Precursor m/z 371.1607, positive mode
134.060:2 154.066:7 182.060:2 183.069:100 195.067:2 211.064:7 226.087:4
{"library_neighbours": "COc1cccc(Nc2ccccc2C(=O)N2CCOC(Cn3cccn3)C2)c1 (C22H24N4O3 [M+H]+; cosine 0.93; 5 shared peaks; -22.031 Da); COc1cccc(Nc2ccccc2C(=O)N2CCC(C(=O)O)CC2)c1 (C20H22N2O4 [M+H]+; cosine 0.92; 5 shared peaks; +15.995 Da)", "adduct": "[M+H]+", "formula": "C20H22N2O5", "smiles": "COc1ccc(Nc2ccccc2C(=O)N2CCOC(CC(=O)O)C2)cc1", "name": "2-(4-{2-[(4-methoxyphenyl)amino]benzoyl}morpholin-2-yl)acetic acid", "instrument": "Bruker timsTOF Pro 2", "collision_energy": "60 eV", "ccs": "184.3"}
